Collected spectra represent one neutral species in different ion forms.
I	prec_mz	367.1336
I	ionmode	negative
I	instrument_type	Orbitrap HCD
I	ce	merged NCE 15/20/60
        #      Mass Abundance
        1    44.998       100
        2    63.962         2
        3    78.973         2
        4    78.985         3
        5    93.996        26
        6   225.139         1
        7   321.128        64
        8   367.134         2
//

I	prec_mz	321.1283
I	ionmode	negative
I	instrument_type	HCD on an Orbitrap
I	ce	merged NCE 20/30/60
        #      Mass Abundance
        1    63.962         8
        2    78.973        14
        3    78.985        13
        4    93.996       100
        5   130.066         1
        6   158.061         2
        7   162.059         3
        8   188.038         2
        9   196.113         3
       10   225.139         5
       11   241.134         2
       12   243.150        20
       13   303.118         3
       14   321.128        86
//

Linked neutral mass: 322.1354 from 367.1336 as [M+HCOO]-, 322.1356 from 321.1283 as [M-H]-
formula	C16H22N2O3S
fragments	from the [M+HCOO]- precursor, 321.128 C16H21N2O3S-; 93.996 CH4NO2S-; 78.985 CH3O2S-
smiles	CS(=O)(=O)N1CCC(C(=O)NC2(c3ccccc3)CC2)CC1
